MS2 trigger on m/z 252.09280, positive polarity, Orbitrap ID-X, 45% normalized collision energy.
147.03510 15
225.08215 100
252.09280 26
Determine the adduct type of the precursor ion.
[M+H-H2O]+
Formula:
C15H12FN3O
Detected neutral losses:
CHN (hydrogen cyanide) to 225.08215
Molecular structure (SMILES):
NC1N=C(c2ccccc2)c2cccc(F)c2NC1=O
